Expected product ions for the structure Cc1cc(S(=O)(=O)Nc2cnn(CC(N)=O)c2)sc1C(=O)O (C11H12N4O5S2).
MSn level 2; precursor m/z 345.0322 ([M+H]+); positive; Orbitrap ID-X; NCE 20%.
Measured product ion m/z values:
> 30 %: m/z 139.061	300.011	345.032
5–30 %: m/z 94.040	111.066	299.027	301.043
